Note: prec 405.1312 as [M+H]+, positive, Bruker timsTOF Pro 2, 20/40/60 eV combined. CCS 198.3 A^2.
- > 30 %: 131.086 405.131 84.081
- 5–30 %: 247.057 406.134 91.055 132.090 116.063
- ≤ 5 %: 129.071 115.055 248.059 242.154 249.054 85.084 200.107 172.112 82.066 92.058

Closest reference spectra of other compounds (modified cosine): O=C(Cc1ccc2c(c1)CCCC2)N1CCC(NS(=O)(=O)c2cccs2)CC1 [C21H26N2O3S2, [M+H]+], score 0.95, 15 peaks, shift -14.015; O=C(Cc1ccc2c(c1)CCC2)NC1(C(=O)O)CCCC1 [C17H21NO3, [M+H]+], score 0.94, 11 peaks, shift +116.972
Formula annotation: C20H24N2O3S2
Which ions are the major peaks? 247.057 C9H15N2O2S2+; 131.086 C10H11+; 116.063 C9H8+; 91.055 C7H7+; 84.081 C5H10N+
Proposed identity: N-{1-[2-(2,3-dihydro-1H-inden-5-yl)acetyl]piperidin-4-yl}thiophene-2-sulfonamide
Predicted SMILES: O=C(Cc1ccc2c(c1)CCC2)N1CCC(NS(=O)(=O)c2cccs2)CC1
